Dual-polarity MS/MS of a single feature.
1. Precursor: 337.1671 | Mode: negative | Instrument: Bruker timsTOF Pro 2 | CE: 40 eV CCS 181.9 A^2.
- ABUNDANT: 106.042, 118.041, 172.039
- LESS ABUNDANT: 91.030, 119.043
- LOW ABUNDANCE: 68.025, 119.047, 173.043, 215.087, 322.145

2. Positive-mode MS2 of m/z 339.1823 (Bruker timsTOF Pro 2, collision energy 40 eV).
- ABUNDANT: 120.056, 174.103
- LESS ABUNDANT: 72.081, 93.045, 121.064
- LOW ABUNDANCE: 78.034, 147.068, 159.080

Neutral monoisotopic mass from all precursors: 338.1744 from 337.1671 as [M-H]-, 338.1750 from 339.1823 as [M+H]+.
Composition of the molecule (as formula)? C19H22N4O2
Give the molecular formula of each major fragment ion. from the [M-H]- precursor, 118.041 C6H4N3-
What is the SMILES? COc1ccc(CC(=O)NC(c2nnc3ccccn23)C(C)C)cc1
